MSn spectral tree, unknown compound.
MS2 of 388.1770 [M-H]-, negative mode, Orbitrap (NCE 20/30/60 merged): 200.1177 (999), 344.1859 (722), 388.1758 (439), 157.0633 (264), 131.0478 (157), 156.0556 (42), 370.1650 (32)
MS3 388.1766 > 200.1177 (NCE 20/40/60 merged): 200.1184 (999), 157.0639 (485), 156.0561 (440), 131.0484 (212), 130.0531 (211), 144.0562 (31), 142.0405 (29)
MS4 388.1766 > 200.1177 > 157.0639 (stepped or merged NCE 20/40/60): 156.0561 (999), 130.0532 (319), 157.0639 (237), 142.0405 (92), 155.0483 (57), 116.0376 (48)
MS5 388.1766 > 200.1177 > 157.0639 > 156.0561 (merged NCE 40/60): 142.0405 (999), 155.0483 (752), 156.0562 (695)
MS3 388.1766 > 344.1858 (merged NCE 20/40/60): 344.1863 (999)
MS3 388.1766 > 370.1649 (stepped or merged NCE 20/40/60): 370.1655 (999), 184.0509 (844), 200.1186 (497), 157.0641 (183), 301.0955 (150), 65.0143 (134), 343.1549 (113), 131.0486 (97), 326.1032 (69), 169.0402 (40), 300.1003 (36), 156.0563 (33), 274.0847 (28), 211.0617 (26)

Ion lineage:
C22H22N5O2- -(CO2)-> C21H22N5-
C22H22N5O2- -(H2O)-> C22H20N5O-
1. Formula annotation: C22H23N5O2
2. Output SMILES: O=C(O)c1ccccc1Nc1ccnc(Nc2ccc(N3CCCCC3)cc2)n1
